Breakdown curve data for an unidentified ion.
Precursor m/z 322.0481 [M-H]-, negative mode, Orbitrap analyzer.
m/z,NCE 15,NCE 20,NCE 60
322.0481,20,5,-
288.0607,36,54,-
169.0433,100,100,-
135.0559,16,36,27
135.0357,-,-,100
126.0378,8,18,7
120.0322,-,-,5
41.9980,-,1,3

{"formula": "C14H14FN3OS2", "smiles": "N(C(=S)Nc1ccc(F)cc1)c1sc(C)c(C)c1C(N)=O"}
